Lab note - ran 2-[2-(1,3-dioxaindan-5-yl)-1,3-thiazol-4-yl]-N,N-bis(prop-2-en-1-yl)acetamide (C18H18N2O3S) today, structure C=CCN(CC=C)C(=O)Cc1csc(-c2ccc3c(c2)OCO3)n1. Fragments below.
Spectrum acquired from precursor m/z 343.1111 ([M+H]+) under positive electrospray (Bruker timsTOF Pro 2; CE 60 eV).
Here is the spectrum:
Low abundance, 0-5%: m/z 160.023,121.029,161.007,147.033,174.056,98.097,118.029
Less abundant, 5-30%: m/z 218.028,133.012,188.017
Abundant, 30-100%: m/z 148.040,70.996
